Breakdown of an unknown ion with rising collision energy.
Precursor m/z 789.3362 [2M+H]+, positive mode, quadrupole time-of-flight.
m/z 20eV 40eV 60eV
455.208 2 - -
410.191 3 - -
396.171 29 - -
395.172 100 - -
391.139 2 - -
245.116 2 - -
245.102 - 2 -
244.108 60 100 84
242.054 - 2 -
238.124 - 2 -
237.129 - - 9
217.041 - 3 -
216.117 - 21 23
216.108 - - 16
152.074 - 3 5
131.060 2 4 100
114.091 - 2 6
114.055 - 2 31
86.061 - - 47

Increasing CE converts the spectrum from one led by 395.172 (C21H23N4O4+) to one led by 131.060 (C8H7N2+).
formula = C21H22N4O4
smiles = CCN(CC(=O)Nc1ccc2c(c1)OCCO2)C(=O)CNc1ccc(C#N)cc1
